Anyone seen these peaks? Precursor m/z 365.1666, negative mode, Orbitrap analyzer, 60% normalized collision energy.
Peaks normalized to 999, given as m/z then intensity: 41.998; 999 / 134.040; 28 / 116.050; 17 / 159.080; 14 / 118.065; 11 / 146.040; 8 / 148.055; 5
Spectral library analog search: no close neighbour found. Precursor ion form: [M-H]-. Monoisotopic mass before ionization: 366.1744. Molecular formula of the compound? C22H23FN2O2. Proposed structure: O=C(NCCc1c[nH]c2ccc(F)cc12)C1(c2ccccc2)CCOCC1.
